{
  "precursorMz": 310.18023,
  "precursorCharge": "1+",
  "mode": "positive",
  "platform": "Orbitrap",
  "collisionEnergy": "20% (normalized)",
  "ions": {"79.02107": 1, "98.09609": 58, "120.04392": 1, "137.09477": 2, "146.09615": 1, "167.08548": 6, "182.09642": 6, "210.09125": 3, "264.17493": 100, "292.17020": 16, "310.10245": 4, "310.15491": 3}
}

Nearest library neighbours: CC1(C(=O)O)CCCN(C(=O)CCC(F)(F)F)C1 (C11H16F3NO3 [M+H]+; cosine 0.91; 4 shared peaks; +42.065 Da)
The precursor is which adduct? [M+H]+
Determine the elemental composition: C20H23NO2
Formula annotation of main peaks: 292.17020 C20H22NO+, 264.17493 C19H22N+, 182.09642 C13H12N+, 167.08548 C13H11+, 98.09609 C6H12N+
